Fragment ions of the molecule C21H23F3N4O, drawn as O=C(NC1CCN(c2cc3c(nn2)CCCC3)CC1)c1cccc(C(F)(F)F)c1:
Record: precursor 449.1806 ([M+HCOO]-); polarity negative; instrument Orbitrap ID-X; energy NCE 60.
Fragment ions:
intense: [145.0263; 44.9977]
moderate: [41.9980 [CNO-]]
faint: [403.1745 [C21H22F3N4O-]; 257.1401 [C14H17N4O-]; 201.1139 [C11H13N4-]; 189.0161]
